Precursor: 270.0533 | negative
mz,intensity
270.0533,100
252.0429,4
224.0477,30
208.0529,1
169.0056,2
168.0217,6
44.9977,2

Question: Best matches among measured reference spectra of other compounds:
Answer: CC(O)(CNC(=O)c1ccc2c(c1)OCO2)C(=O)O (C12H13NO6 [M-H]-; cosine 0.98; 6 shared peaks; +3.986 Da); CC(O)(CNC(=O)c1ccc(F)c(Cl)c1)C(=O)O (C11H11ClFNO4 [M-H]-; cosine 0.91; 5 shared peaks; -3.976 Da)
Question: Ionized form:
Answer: [M-H]-
Question: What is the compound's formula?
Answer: C12H14ClNO4
Question: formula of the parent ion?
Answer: C12H13ClNO4-
Question: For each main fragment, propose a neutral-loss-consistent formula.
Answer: 252.0429 C12H11ClNO3-, 224.0477 C11H11ClNO2-, 168.0217 C8H7ClNO-
Question: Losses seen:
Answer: H2O (water) to 252.0429; CH2O2 (formic acid (or H2O + CO)) to 224.0477
Question: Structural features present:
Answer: carboxylic acid; amide; alcohol; benzene ring; aryl chloride
Question: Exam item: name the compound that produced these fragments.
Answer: 3-[(3-chloro-4-methylphenyl)formamido]-2-hydroxy-2-methylpropanoic acid
Question: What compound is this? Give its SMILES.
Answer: Cc1ccc(C(=O)NCC(C)(O)C(=O)O)cc1Cl
Question: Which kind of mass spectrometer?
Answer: Orbitrap ID-X
Question: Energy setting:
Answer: NCE 20
